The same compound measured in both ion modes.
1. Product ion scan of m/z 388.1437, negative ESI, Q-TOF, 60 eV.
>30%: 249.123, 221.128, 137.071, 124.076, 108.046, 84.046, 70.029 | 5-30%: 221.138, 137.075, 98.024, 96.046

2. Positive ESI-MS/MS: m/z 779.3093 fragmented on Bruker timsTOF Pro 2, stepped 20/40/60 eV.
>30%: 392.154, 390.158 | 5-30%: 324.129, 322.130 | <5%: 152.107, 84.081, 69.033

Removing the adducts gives 389.1510 from 388.1437 as [M-H]-; 389.1510 from 779.3093 as [2M+H]+.
Elemental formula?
C20H24ClN3O3
Exercise: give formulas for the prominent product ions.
from the [M-H]- precursor, 249.123 C13H17N2O3-; 221.128 C12H17N2O2-; 137.071 C7H9N2O-; 124.076 C7H10NO-; 84.046 C4H6NO-
Please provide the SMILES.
c1ccc(Cl)cc1N1CC(C(=O)NC2CCN(C(=O)C3CC3)CC2)CC1=O
